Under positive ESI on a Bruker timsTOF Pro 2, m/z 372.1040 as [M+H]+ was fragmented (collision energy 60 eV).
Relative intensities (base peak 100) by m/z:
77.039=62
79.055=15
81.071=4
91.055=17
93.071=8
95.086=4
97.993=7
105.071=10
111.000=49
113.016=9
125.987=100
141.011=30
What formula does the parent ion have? C17H23ClNO4S+
Key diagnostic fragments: 77.039 = phenyl
Which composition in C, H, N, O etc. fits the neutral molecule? C17H22ClNO4S
Translate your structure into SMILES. COc1ccc(Cl)c(S(=O)(=O)N2CC3(CCOCC3)C2C2CC2)c1
